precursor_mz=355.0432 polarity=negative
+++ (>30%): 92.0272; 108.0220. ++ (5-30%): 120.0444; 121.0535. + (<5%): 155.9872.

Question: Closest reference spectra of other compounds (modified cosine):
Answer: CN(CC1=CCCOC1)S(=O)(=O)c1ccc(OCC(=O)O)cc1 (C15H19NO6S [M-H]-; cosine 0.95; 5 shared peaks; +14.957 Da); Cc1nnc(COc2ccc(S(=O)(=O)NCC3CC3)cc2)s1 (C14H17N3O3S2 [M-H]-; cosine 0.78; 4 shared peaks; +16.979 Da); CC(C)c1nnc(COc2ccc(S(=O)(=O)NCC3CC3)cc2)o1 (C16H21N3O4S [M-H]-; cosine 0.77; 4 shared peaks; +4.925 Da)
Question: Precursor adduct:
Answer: [M-H]-
Question: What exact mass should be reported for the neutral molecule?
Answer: 356.0501
Question: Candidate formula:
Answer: C14H16N2O5S2
Question: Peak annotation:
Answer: 155.9872 C6H4O3S-; 92.0272 C6H4O-
Question: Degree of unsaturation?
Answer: 8
Question: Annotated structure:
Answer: O=C(O)COc1ccc(S(=O)(=O)N(C)Cc2scnc2C)cc1
Question: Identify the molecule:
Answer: 2-(4-{methyl[(4-methyl-1,3-thiazol-5-yl)methyl]sulfamoyl}phenoxy)acetic acid
Question: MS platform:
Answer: Bruker timsTOF Pro 2
Question: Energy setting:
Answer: 60 eV
Question: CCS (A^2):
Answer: 173.3
